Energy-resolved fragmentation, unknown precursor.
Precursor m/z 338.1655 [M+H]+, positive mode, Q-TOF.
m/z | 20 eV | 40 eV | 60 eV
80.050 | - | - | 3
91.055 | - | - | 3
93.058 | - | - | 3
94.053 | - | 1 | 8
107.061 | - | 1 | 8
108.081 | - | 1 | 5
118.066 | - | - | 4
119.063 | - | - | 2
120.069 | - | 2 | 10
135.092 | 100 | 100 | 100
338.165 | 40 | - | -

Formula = C15H23N5O2S
Smiles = CC(C)n1cnc(S(=O)(=O)N(C)Cc2cn3c(n2)CCCC3)c1
